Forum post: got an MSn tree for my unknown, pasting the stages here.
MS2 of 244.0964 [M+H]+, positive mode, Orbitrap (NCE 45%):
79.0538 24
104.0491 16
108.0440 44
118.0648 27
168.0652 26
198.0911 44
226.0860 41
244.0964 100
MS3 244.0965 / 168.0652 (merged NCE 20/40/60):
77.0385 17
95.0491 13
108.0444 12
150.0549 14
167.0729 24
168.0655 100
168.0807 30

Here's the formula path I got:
C14H14NO3+, minus C6H4 gives C8H10NO3+
1. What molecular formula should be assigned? C14H13NO3
2. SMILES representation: Cc1cc(=O)n(-c2ccccc2)c(C)c1C(=O)O
